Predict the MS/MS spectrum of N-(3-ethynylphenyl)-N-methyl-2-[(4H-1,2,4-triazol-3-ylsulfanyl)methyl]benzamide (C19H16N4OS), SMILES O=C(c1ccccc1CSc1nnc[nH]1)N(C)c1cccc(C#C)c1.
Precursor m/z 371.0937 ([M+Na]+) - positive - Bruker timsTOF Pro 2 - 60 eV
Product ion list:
91.055 | 100 (C7H7+) / 204.081 | 62 / 119.052 | 44 / 232.078 | 38 / 116.058 | 31 / 115.054 | 30 (C9H7+) / 189.072 | 28 / 177.073 | 19 / 232.069 | 19 / 105.035 | 18 (C7H5O+) / 233.086 | 18 / 202.076 | 17 / 105.037 | 16 / 191.085 | 16 / 193.103 | 15 / 204.086 | 14 / 207.066 | 14 / 230.092 | 14 / 218.092 | 13 / 165.068 | 13
CCS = 186.1
